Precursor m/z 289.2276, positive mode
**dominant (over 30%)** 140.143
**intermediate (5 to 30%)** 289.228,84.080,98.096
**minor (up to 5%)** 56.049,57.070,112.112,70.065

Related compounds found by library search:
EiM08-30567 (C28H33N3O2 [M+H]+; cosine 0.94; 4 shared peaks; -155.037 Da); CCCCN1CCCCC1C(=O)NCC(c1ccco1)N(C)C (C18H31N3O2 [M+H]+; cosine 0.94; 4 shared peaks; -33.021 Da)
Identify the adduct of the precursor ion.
[M+H]+
Elemental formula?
C18H28N2O
Elemental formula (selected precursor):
C18H29N2O+
Anyone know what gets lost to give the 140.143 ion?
C9H11NO
Assign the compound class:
Carboxylic acids and derivatives / Amino acids, peptides, and analogues
Functional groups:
amide, tertiary amine, benzene ring, piperidine
Compound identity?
Levobupivacaine
Tentative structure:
CCCCN1CCCCC1C(=O)Nc1c(C)cccc1C
MS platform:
Orbitrap ID-X
Energy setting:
stepped or merged NCE 15/20/30/60
